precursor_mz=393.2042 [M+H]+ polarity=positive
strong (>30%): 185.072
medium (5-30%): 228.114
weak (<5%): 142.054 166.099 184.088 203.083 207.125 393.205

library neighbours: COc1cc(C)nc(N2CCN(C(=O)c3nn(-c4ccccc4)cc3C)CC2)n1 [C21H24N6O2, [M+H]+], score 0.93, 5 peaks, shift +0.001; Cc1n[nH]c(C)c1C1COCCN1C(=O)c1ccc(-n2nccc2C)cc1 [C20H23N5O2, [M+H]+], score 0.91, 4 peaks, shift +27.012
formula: C21H24N6O2
fragments: 228.114 C13H14N3O+; 185.072 C11H9N2O+; 184.088 C11H10N3+
smiles: COc1cc(C)nc(N2CCN(C(=O)c3cc(C)n(-c4ccccc4)n3)CC2)n1
instrument: Bruker timsTOF Pro 2
collision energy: 40 eV
ccs: 188.1
